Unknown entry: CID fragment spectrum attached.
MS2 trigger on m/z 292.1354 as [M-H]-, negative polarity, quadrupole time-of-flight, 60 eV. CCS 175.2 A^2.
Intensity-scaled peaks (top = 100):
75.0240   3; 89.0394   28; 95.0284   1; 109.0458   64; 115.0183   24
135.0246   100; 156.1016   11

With [M-H]- as the ion type, we get M = 292.1354 + 1.0073 = 293.1427.
Elemental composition C16H20FNO3 (-0.2 ppm, RDBE 7), picked from 18 formulas within 10 ppm.
My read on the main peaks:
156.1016 C8H14NO2-, loss of C8H5FO
135.0246 C8H4FO-, loss of C8H15NO2
115.0183 C8H3O-, loss of C8H16FNO2
109.0458 C7H6F-, loss of C9H13NO3
89.0394 C7H5-, loss of C9H14FNO3
For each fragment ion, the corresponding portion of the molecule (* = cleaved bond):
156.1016 *N1CCC(CCC(=O)O)CC1
135.0246 *C(=O)Cc1cccc(F)c1
115.0183 *C(=O)Cc1cccc(*)c1
109.0458 *Cc1cccc(F)c1
So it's O=C(O)CCC1CCN(C(=O)Cc2cccc(F)c2)CC1, which fits C16H20FNO3.
